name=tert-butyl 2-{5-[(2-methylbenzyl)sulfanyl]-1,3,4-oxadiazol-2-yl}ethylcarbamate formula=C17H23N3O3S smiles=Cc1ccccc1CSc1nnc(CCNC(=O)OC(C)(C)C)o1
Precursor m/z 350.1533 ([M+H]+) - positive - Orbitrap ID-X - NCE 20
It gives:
{[105.0697] 1000 "C8H9+"; [221.0743] 55 "C11H13N2OS+"; [250.1007] 313 "C12H16N3OS+"; [294.0907] 202 "C13H16N3O3S+"}
